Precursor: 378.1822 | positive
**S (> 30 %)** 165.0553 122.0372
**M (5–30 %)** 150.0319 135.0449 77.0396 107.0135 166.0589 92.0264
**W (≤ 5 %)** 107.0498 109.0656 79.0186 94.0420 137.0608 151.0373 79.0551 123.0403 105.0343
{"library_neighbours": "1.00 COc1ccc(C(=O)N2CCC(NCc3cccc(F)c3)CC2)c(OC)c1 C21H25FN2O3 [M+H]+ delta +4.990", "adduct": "[M+H]+", "neutral_mass": "377.1739", "formula": "C22H23N3O3", "fragments": "165.0553 C9H9O3+; 150.0319 C11H4N+; 135.0449 C8H7O2+; 107.0498 C7H7O+; 77.0396 C6H5+", "smiles": "COc1ccc(C(=O)Nc2c(C)c(C3CC3)nn2-c2ccccc2)c(OC)c1", "instrument": "Bruker timsTOF Pro 2", "collision_energy": "60 eV", "ccs": "193.7"}
